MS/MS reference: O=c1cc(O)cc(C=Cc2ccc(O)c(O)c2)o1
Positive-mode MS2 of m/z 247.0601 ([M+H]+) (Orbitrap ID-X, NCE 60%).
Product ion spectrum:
68.997:1.00 | 89.038:0.19 <C7H5+> | 103.054:0.10 <C8H7+> | 115.054:0.27 | 117.033:0.19 <C8H5O+> | 117.070:0.10 | 127.054:0.19 | 131.049:0.13 | 135.044:0.36 <C8H7O2+> | 145.028:0.14 | 145.065:0.26 | 155.049:0.54 | 159.007:0.33 | 163.039:0.29 | 173.060:0.14 | 183.044:0.11 <C12H7O2+>
